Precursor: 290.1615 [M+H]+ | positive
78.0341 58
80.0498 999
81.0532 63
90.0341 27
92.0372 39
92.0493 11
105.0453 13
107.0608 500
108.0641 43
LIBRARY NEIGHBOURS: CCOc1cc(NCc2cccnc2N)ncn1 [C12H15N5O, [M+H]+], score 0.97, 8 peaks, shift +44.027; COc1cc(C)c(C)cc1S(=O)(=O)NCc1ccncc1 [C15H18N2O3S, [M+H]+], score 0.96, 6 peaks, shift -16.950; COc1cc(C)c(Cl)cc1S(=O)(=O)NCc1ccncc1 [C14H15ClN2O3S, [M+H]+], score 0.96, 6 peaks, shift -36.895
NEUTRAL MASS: 289.1539
FORMULA: C14H19N5O2
PRECURSOR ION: C14H20N5O2+
FRAGMENTS: 107.0608 C6H7N2+; 92.0372 C5H4N2+; 80.0498 C5H6N+; 78.0341 C5H4N+
SMILES: Cc1noc(C2CN(Cc3cccnc3N)CC(C)O2)n1
NAME: 3-{[(2R,6R)-2-methyl-6-(3-methyl-1,2,4-oxadiazol-5-yl)morpholin-4-yl]methyl}pyridin-2-amine
INSTRUMENT: Bruker timsTOF Pro 2
COLLISION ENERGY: 60 eV
CCS: 172.6
